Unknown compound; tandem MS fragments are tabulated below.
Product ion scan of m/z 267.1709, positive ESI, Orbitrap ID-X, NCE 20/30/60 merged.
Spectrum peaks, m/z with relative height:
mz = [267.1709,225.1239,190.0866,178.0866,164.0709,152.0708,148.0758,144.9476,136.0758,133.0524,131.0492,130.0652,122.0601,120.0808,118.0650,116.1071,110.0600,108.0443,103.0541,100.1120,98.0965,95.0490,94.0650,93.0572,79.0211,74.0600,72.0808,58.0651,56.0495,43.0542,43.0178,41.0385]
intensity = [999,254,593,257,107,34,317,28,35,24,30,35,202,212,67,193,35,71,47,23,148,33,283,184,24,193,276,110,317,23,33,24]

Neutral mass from [M+H]+: 267.1709 - 1.0073 = 266.1636 Da.
Within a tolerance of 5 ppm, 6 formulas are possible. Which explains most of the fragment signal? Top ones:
C7H22N8OS -0.4 ppm, 61%
C11H23FN2O4 -2.1 ppm, 32%
C14H22N2O3 +2.2 ppm, 83%
C12H24F2N2S +3.0 ppm, 28%
C12H27O4P -4.0 ppm, 2%
The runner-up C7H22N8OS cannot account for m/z 148.0758, which C14H22N2O3 explains as C9H10NO+.
Top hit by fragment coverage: C14H22N2O3 [+2.2 ppm, RDBE 5]
Explaining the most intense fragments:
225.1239 C11H17N2O3+, loss of propene (C3H6)
190.0866 C11H12NO2+, loss of C3H11NO
178.0866 C10H12NO2+, loss of C4H11NO
148.0758 C9H10NO+, loss of C5H13NO2
94.0650 C6H8N+, loss of C8H15NO3
72.0808 C4H10N+, loss of C10H13NO3
56.0495 C3H6N+, loss of C11H17NO3
Substructure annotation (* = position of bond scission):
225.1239 *NCC(O)COc1ccc(NC(C)=O)cc1
190.0866 *CC(*)COc1ccc(NC(C)=O)cc1
178.0866 *C(*)COc1ccc(NC(C)=O)cc1
94.0650 *Nc1ccc(*)cc1
The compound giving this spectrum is practolol, C14H22N2O3, SMILES CC(=O)Nc1ccc(OCC(O)CNC(C)C)cc1.
Likely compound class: Benzenoids > Benzene and substituted derivatives > Anilides
